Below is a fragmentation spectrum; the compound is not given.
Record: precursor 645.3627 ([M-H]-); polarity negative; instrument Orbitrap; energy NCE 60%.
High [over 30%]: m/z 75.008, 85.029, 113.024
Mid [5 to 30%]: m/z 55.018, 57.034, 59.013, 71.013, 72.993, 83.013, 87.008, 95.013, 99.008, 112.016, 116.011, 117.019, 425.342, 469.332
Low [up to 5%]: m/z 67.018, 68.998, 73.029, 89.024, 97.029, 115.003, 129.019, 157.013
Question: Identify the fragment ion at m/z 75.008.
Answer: C2H3O3-
Question: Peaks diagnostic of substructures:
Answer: 113.024 = hexuronic-acid or hexose ring fragment, 59.013 = acetate or sugar cross-ring ion
Question: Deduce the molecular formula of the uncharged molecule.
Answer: C36H54O10
Question: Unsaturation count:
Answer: 10
Question: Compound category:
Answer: Prenol lipids
Question: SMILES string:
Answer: CC1(C(=O)O)CCC2(C)CCC3(C)C(=CC(=O)C4C5(C)CCC(OC6OC(C(=O)O)C(O)C(O)C6O)C(C)(C)C5CCC43C)C2C1
Question: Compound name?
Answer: Monoglucuronylglycyrrhetinic acid
